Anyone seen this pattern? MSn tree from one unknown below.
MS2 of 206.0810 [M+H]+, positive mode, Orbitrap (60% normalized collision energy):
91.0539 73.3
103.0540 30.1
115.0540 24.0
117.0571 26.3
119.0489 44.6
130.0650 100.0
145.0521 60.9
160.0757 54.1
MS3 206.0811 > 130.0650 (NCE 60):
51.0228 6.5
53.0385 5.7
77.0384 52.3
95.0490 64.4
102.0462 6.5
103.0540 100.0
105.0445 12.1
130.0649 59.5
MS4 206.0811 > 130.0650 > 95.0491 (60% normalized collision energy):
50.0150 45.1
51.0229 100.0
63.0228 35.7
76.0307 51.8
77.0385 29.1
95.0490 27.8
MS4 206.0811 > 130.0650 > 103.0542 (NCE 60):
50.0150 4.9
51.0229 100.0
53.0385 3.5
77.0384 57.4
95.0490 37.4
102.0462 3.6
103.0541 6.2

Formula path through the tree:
C11H12NO3+ -(C2H4O3)-> C9H8N+ -(CHN)-> C8H7+
Molecular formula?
C11H11NO3
Inferred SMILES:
O=C(O)CN1CCc2ccccc2C1=O
